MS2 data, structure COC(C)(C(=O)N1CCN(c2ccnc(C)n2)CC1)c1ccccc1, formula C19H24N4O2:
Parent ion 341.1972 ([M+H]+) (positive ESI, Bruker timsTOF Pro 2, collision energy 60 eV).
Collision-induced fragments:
m/z         rel_int (%)
82.053      13
94.053      98
103.055     16
109.074     21
110.072     12
122.072     61
123.079     100
134.072     12
135.080     12
136.088     94
150.103     42
177.114     34
